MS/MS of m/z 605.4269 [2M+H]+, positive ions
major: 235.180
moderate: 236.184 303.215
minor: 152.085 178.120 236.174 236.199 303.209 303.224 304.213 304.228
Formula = C17H26N4O
Smiles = O=C(NCCCn1ccnc1)N1CC2CC3CC(C2)CC1C3
Instrument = Bruker timsTOF Pro 2
Collision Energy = 60 eV
Ccs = 256.5
